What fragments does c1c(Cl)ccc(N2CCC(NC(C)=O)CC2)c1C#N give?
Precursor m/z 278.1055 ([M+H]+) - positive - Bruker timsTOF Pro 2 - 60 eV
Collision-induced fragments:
100.019; 31 C7H2N+ / 111.000; 26 C6H4Cl+ / 135.996; 47 C7H3ClN+ / 138.011; 44 C7H5ClN+ / 151.019; 26 / 155.063; 31 / 163.007; 78 C8H4ClN2+ / 164.002; 32 / 165.022; 37 C8H6ClN2+ / 166.066; 31 C12H8N+ / 167.073; 100 C12H9N+ / 169.077; 19 C11H9N2+ / 183.092; 23 C12H11N2+ / 202.041; 19 C12H9ClN+ / 203.038; 35 C11H8ClN2+
Collision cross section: 161.6
